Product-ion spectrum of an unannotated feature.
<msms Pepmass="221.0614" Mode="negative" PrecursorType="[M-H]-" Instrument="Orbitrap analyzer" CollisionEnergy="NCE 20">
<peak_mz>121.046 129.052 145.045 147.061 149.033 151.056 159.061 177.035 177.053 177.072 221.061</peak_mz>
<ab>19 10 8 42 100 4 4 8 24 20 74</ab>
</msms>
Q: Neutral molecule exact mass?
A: 222.0692
Q: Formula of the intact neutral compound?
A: C12H11FO3
Q: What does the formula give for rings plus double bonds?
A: 7
Q: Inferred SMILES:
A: O=C(O)C1C2CC1(c1cccc(F)c1)CO2
